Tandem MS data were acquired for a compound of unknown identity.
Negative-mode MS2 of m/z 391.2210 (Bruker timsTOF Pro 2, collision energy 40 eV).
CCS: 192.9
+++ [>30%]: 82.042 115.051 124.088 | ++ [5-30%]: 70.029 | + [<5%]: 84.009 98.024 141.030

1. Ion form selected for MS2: [M-H]-
2. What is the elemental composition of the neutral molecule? C17H28N8O3
3. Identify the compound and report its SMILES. CC(C)n1nccc1NC(=O)NCC(O)CNC(=O)Nc1ccnn1C(C)C
